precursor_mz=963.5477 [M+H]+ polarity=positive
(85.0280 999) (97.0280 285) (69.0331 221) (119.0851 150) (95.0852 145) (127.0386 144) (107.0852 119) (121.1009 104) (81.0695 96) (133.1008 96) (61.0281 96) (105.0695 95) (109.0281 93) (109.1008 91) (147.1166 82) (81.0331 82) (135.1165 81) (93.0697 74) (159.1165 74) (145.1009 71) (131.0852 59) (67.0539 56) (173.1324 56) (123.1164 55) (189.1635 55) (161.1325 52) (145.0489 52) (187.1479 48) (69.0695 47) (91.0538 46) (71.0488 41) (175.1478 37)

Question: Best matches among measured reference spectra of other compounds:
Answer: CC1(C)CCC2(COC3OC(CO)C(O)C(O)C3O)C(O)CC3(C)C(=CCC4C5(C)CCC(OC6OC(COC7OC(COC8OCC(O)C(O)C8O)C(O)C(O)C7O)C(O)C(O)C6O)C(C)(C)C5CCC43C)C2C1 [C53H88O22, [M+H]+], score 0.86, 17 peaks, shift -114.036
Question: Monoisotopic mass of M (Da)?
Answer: 962.5450
Question: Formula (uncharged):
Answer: C48H82O19
Question: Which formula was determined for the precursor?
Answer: C48H83O19+
Question: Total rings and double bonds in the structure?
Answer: 8
Question: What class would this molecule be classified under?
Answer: Lipids and lipid-like molecules > Steroids and steroid derivatives
Question: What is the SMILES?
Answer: CC(CCC(OC1OC(COC2OC(CO)C(O)C(O)C2O)C(O)C(O)C1OC1OC(CO)C(O)C(O)C1O)C(C)(C)O)C1CCC2(C)C3CC=C4C(CCC(O)C4(C)C)C3(C)C(O)CC12C
Question: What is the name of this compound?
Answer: Mogroside III A1
Question: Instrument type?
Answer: Orbitrap ID-X
Question: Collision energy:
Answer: NCE 60
